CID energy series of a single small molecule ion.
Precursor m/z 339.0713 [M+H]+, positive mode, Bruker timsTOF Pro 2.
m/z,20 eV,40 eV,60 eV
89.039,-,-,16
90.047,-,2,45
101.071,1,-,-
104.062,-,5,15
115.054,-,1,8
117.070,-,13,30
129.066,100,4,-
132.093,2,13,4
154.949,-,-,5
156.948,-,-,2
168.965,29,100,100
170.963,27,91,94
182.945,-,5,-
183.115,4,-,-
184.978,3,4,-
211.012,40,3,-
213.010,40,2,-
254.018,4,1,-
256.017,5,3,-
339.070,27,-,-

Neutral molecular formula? C15H19BrN2O2. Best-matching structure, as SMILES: CC(C)(CNC(=O)C(=O)NC1CC1)c1ccc(Br)cc1.
